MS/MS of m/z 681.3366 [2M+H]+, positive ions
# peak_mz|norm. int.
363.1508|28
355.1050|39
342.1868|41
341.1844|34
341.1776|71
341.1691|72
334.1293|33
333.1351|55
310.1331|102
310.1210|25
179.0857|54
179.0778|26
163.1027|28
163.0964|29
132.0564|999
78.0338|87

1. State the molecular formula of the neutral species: C17H20N6O2
2. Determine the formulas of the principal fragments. 132.0564 C7H6N3+, 78.0338 C5H4N+
3. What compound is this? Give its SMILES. C1(C)OC(C)Cc2c(C(=O)N(C)Cc3nnc4ccccn34)n[nH]c21
4. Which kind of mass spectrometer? Bruker timsTOF Pro 2
5. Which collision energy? 60 eV
6. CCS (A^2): 259.4
